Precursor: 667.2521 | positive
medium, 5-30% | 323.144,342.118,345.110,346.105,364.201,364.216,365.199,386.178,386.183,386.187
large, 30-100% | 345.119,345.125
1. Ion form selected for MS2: [2M+Na]+
2. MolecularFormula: C19H18N2O3
3. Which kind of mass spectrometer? Bruker timsTOF Pro 2
4. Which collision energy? 20 eV
5. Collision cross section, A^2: 263.8
